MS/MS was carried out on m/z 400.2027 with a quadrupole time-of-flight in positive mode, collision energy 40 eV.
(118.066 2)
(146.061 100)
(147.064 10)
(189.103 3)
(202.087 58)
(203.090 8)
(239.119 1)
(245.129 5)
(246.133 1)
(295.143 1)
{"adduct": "[M+H]+", "formula": "C25H25N3O2", "fragments": "245.129 C14H17N2O2+, 202.087 C12H12NO2+, 189.103 C11H13N2O+, 146.061 C9H8NO+", "smiles": "CCC(=O)N1CCc2cc(C(=O)N3CCn4cccc4C3c3ccccc3)ccc21"}
